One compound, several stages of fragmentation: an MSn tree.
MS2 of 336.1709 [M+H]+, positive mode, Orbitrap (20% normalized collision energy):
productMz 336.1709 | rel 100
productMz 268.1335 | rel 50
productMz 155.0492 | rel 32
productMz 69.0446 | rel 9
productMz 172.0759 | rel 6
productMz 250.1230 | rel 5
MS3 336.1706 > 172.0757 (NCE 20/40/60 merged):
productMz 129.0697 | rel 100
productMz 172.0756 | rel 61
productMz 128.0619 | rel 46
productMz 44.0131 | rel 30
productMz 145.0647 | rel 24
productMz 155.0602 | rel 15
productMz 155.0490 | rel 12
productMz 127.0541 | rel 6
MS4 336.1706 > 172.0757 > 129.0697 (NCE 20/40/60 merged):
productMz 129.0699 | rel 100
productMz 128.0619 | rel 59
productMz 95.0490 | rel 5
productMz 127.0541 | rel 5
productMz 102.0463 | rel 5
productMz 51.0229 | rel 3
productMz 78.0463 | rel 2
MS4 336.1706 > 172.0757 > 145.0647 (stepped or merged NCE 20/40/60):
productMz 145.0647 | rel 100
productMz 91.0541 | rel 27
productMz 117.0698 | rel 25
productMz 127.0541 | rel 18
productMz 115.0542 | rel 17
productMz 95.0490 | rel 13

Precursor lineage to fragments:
C20H22N3O2+ -(C9H12N2O)-> C11H10NO+ -(CHNO)-> C10H9+
C20H22N3O2+ -(C9H12N2O)-> C11H10NO+ -(CHN)-> C10H9O+
Question: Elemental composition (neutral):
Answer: C20H21N3O2
Question: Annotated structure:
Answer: O=C(NC1CC(Cn2ccnc2)CC1O)c1ccc2ccccc2c1
